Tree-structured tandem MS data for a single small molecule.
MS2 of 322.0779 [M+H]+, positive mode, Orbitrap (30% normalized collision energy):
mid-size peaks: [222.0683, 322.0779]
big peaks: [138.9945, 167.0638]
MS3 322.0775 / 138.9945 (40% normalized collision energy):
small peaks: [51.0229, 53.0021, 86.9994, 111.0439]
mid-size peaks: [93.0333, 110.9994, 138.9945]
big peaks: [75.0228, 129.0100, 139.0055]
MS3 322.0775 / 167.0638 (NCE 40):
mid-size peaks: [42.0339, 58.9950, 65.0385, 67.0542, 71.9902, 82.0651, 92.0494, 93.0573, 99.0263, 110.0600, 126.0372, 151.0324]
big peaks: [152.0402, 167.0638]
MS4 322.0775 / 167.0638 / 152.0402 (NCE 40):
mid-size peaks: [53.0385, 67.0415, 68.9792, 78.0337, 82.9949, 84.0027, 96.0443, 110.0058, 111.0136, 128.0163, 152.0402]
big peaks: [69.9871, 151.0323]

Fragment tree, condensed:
C15H17ClN3OS+, minus C8H13N3S gives C7H4ClO+
C15H17ClN3OS+, minus C7H6ClNO gives C8H11N2S+, minus CH3 gives C7H8N2S+
- What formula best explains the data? C15H16ClN3OS
- Canonical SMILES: Cc1nnc(C2CCCN(C(=O)c3ccc(Cl)cc3)C2)s1
